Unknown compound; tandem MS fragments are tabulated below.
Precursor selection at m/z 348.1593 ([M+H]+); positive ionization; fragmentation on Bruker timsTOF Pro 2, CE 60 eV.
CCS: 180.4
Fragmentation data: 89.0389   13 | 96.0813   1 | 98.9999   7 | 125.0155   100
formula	C17H22ClN5O
groups	amide; tertiary amine; benzene ring; piperidine; aryl chloride
smiles	O=C(Cn1cncn1)NCC1CCN(Cc2ccccc2Cl)CC1
name	N-({1-[(2-chlorophenyl)methyl]piperidin-4-yl}methyl)-2-(1H-1,2,4-triazol-1-yl)acetamide
